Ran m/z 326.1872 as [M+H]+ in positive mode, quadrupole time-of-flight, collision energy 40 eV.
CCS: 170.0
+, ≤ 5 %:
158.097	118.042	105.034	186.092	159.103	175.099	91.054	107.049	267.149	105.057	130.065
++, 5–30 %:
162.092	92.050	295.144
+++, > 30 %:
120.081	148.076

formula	C19H23N3O2
diagnostic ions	105.034 = benzoyl, 91.054 = benzyl/tropylium
smiles	CNC(=O)c1ccc(CNC2CCCOC2c2ccncc2)cc1
name	N-methyl-4-({[(2R,3S)-2-(pyridin-4-yl)oxan-3-yl]amino}methyl)benzamide
